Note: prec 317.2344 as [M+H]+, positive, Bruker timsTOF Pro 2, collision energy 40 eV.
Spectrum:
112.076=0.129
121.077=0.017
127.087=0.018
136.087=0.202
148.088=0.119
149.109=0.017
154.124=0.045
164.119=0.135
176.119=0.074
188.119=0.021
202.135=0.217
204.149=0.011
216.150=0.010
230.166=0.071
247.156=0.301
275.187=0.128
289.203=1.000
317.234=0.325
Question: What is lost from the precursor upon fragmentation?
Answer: C2H4 (ethylene) to 289.203
Question: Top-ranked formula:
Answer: C18H28N4O
Question: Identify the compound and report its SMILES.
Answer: Cc1cc(N2CC(C)C(N3CCOCC3)C2)nc(C2CCC2)n1
